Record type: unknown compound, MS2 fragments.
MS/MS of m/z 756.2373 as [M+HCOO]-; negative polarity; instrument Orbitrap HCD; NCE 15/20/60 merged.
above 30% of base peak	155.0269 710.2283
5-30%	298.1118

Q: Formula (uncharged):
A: C39H39Cl2N5O4
Q: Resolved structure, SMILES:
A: Cc1cc(OCCCc2c3n(c4c(-c5c(C)nn(C)c5C)c(Cl)ccc24)C(C)CN(c2cn(C)c4ccc(C(=O)O)cc24)C3=O)cc(C)c1Cl
